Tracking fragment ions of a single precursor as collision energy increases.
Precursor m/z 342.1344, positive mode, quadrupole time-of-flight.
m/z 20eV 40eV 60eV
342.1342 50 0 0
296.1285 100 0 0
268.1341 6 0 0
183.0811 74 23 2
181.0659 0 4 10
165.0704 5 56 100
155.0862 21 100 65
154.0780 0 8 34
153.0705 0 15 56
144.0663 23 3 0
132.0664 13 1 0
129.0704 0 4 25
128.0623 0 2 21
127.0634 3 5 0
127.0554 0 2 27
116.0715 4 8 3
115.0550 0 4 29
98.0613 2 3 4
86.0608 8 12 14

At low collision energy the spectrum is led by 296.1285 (C18H18NO3+); at high energy, 165.0704 (C13H9+) takes over.
{"adduct": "[M+H]+", "formula": "C19H19NO5", "smiles": "O=C(O)C1COCCN1C(=O)COc1ccccc1-c1ccccc1"}
